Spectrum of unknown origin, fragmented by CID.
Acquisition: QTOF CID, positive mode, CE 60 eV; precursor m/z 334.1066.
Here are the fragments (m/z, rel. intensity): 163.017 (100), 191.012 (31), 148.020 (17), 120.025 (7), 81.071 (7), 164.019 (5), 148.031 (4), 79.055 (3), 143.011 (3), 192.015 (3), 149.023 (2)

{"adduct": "[M+H]+", "neutral_mass": "333.0988", "precursor_ion": "C15H16F4NO3+", "fragments": "163.017 C7H3F4+, 120.025 C7H3FN+, 81.071 C6H9+", "formula": "C15H15F4NO3", "rdbe": "7", "groups": "carboxylic acid, amide, benzene ring, trifluoromethyl, aryl fluoride", "smiles": "O=C(NC1CCC(C(=O)O)CC1)c1ccc(F)cc1C(F)(F)F"}
